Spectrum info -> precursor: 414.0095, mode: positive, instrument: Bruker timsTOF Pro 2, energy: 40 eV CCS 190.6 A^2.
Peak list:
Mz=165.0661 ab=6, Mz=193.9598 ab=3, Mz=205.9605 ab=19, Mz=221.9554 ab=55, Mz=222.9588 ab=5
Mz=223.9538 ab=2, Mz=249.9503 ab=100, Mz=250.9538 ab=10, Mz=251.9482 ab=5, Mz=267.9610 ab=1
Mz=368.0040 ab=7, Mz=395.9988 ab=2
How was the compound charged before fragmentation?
[M+H]+
Anyone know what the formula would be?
C18H12BrN3O4
SMILES:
Cn1c(=O)oc2cc(NC(=O)c3c(O)cnc4c(Br)cccc34)ccc21
